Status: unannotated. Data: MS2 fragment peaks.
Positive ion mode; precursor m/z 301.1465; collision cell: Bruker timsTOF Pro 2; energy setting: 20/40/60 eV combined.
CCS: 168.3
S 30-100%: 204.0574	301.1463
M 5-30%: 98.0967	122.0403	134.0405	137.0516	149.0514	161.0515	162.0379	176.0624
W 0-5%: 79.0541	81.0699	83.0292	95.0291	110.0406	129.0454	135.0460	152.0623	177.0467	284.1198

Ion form [M+H]+; neutral M computed as 301.1465 - 1.0073 = 300.1392.
Accurate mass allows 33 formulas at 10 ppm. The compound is C16H17FN4O (+1.9 ppm, 10 rings plus double bonds).
Assigned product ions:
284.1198 C16H15FN3O+, loss of ammonia (H3N)
204.0574 C10H7FN3O+, loss of C6H11N
176.0624 C9H7FN3+, loss of C7H11NO
161.0515 C9H6FN2+, loss of C7H12N2O
98.0967 C6H12N+, loss of C10H6FN3O
95.0291 C6H4F+, loss of C10H14N4O
These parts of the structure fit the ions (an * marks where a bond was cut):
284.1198 *c1c(C(=O)N2CCCC3CC32)cnn1-c1ccccc1F
204.0574 *C(=O)c1cnn(-c2ccccc2F)c1N
176.0624 *c1cnn(-c2ccccc2F)c1N
161.0515 *c1cnn(-c2ccccc2F)c1*
Which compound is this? 4-{2-azabicyclo[4.1.0]heptane-2-carbonyl}-1-(2-fluorophenyl)-1H-pyrazol-5-amine, C16H17FN4O, SMILES Nc1c(C(=O)N2CCCC3CC32)cnn1-c1ccccc1F.
Stereochemistry: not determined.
